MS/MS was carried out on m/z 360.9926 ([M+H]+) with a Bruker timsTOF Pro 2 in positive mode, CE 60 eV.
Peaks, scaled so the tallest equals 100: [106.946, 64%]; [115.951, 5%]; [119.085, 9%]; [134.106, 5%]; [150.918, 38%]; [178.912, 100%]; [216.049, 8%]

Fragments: 178.912 C5HCl2OS+, 150.918 C4HCl2S+, 115.951 C4HClS+
Formula: C12H10Cl2N4O3S
Rdbe: 9
Smiles: NC(=O)c1noc(C2CCCN2C(=O)c2cc(Cl)sc2Cl)n1
